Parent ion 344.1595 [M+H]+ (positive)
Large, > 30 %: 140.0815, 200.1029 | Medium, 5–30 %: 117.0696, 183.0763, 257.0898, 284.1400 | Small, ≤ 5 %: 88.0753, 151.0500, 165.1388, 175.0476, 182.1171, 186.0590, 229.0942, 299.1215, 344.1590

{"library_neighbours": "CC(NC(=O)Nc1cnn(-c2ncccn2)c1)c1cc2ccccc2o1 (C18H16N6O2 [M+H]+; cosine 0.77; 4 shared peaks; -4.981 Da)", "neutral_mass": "343.1532", "formula": "C18H21N3O4", "precursor_ion": "C18H22N3O4+", "fragments": "284.1400 C16H18N3O2+, 200.1029 C8H14N3O3+, 183.0763 C8H11N2O3+, 140.0815 C6H10N3O+, 117.0696 C9H9+", "smiles": "COC(=O)C(Cc1c[nH]n(C)c1=O)NC(=O)C1Cc2ccccc2C1", "instrument": "Orbitrap ID-X", "collision_energy": "NCE 30"}
